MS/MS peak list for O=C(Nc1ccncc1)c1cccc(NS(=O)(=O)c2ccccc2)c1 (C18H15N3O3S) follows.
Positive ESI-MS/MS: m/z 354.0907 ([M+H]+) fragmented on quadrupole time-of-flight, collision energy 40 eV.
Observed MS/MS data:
x=91.042 rel_int=18 assignment=C6H5N+
x=96.045 rel_int=77
x=119.037 rel_int=43 assignment=C7H5NO+
x=120.045 rel_int=64 assignment=C7H6NO+
x=125.006 rel_int=47 assignment=C6H5OS+
x=141.001 rel_int=31 assignment=C6H5O2S+
x=213.090 rel_int=40
x=260.038 rel_int=100 assignment=C13H10NO3S+
